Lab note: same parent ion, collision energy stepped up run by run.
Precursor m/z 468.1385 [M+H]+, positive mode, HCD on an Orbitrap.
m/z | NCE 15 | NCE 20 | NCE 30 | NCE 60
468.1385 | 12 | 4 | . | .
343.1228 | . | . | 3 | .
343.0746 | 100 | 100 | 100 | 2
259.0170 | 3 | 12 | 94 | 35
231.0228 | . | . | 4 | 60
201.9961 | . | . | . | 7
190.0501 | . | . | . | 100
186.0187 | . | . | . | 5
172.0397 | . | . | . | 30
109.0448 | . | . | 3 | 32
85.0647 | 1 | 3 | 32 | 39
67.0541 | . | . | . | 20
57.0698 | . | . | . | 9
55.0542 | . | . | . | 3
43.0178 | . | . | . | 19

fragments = 343.0746 C17H15N2O4S+, 259.0170 C12H7N2O3S+, 109.0448 C7H6F+, 85.0647 C5H9O+, 67.0541 C5H7+, 43.0178 C2H3O+
formula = C24H22FN3O4S
smiles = O=C(CSc1nc2c(oc3ccccc32)c(=O)n1CC1CCCO1)NCc1ccc(F)cc1
